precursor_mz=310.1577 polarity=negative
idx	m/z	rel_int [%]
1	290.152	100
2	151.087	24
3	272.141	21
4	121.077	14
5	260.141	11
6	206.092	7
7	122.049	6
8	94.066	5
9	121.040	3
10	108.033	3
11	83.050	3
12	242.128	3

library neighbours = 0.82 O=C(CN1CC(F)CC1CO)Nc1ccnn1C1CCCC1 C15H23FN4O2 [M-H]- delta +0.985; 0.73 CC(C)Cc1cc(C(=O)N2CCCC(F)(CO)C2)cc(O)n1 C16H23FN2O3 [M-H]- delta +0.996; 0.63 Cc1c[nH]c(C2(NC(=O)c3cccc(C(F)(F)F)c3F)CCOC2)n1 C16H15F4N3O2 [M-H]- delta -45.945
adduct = [M-H]-
neutral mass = 311.1645
candidate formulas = C17H26ClNO2 (-0.7 ppm), C15H22FN3O3 (+1.5 ppm), C10H23ClFN7O (+4.2 ppm), C13H22ClN7 (+7.9 ppm), C12H26FN3O3S (-9.4 ppm); 25 CHNOPSFCl formulas within 10 ppm
formula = C15H22FN3O3
smiles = O=C(c1c[nH]nc1C1CCOCC1)N1CCCC(F)(CO)C1
name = {3-fluoro-1-[3-(oxan-4-yl)-1H-pyrazole-4-carbonyl]piperidin-3-yl}methanol
instrument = Bruker timsTOF Pro 2
collision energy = 40 eV
ccs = 173.0
